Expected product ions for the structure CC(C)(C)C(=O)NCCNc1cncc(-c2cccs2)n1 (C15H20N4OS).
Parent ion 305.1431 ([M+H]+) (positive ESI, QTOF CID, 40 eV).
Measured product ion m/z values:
# low (<5%)
113.0839; 134.0064
# mid (5-30%)
161.0175 [C8H5N2S+]; 178.0441 [C8H8N3S+]
# high (>30%)
128.1078 [C7H14NO+]; 204.0603 [C10H10N3S+]
